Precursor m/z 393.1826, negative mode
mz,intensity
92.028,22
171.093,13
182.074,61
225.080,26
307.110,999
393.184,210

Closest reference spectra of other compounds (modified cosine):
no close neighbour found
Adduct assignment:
[M-H]-
What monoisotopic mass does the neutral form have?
394.1893
State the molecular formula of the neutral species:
C23H26N2O4
Assigned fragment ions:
307.110 C18H15N2O3-
Can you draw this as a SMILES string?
O=C(Nc1cccc(CN2CCCC2=O)c1)c1ccc(OCC2CCCO2)cc1
Assigned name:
4-[(oxolan-2-yl)methoxy]-N-{3-[(2-oxopyrrolidin-1-yl)methyl]phenyl}benzamide
Instrument:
Bruker timsTOF Pro 2
Which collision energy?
40 eV
CCS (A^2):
215.2
